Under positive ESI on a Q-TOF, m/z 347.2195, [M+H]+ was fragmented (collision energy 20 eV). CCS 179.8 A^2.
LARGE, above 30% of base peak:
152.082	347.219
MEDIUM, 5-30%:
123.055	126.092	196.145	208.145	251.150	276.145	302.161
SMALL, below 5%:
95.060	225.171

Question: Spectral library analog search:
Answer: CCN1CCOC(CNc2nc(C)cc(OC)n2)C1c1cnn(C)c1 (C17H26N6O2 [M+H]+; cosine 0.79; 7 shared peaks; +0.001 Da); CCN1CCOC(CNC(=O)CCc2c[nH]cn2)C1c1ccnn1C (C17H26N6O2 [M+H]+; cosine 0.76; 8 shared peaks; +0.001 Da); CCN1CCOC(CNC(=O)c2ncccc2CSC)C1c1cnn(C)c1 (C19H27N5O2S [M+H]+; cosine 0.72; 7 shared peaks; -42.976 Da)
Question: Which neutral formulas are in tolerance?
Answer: C17H26N6O2 (+1.4 ppm), C17H34N2OS2 (+2.8 ppm), C14H30N6O2S (-8.3 ppm); 28 CHNOPSFCl formulas within 10 ppm
Question: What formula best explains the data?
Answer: C17H26N6O2
Question: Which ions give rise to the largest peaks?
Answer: 302.161 C15H20N5O2+; 276.145 C13H18N5O2+; 251.150 C12H19N4O2+; 196.145 C10H18N3O+; 152.082 C7H10N3O+
Question: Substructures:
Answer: amide; tertiary amine; morpholine; imidazole; pyrazole
Question: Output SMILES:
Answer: n1(C)nccc1C1C(CNC(=O)Cc2nc[nH]c2C)OCCN1CC
Question: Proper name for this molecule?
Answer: N-{[(2S,3S)-4-ethyl-3-(1-methyl-1H-pyrazol-5-yl)morpholin-2-yl]methyl}-2-(5-methyl-1H-imidazol-4-yl)acetamide
